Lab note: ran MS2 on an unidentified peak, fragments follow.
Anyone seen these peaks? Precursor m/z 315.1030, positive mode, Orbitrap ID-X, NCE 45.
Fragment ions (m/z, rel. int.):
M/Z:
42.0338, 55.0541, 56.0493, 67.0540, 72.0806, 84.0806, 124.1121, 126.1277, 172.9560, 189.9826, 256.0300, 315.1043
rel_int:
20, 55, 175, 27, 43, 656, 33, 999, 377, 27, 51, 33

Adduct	[M+H]+
Neutral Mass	314.0953
Precursor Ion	C15H21Cl2N2O+
Formula	C15H20Cl2N2O
Groups	amide, tertiary amine, benzene ring, piperidine, aryl chloride
Smiles	CC(C)N1CCC(NC(=O)c2c(Cl)cccc2Cl)CC1
